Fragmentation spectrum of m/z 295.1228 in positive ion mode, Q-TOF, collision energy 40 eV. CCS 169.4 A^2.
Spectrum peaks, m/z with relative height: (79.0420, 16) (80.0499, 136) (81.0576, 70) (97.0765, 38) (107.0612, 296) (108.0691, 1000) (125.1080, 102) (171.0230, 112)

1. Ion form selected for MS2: [M+H]+
2. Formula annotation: C13H18N4O2S
3. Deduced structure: c1(C)ncccc1NS(=O)(=O)c1c(C)nn(CC)c1C
